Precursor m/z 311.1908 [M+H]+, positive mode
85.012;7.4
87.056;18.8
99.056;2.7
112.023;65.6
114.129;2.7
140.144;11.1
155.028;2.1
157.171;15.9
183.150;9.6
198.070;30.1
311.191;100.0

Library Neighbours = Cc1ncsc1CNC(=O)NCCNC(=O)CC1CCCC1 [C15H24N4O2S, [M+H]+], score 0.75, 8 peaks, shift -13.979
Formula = C15H26N4OS
Precursor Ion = C15H27N4OS+
Smiles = CCC1CCCCN1CCNC(=O)NCc1scnc1C
Instrument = Bruker timsTOF Pro 2
Collision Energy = 20/40/60 eV combined
Ccs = 173.3
